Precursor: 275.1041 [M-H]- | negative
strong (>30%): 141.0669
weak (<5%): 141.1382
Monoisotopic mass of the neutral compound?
276.1110
Which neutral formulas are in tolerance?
C14H22ClFS (-0.4 ppm), C14H16N2O4 (+1.3 ppm), C12H13FN6O (-7.6 ppm); 23 CHNOPSFCl formulas within 10 ppm
Which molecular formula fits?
C14H16N2O4
Label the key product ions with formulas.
141.0669 C6H9N2O2-
m/z 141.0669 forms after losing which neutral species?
C8H6O2
Structure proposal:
O=c1onc(C(C)(C)C)n1Cc1cccc(C(=O)O)c1
Which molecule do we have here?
3-[(3-tert-butyl-5-oxo-4,5-dihydro-1,2,4-oxadiazol-4-yl)methyl]benzoic acid
Instrument:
Bruker timsTOF Pro 2
Energy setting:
40 eV
CCS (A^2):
168.0
